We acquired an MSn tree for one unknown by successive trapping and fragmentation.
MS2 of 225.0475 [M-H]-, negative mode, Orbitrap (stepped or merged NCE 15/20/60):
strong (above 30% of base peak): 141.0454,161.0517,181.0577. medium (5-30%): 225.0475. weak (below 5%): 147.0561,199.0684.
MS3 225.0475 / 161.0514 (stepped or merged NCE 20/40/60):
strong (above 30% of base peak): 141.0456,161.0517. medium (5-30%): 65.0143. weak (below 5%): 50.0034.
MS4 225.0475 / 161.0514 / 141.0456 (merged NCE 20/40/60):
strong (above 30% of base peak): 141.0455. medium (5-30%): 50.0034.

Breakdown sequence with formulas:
C10H7F2N2O2-, minus CHFO2 gives C9H6FN2-, minus FH gives C9H5N2-
Neutral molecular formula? C10H8F2N2O2
Report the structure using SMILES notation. Cn1c(C(F)(F)C(=O)O)nc2ccccc21
